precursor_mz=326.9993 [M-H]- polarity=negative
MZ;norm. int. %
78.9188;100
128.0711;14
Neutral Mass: 328.0059
Formula: C12H13BrN2O4
Precursor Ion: C12H12BrN2O4-
Diagnostic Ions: 78.9188 = bromide
Smiles: C1CCCC1(NC(=O)c1c[nH]c(=O)c(Br)c1)C(=O)O
Instrument: Bruker timsTOF Pro 2
Collision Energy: 60 eV
Ccs: 165.4
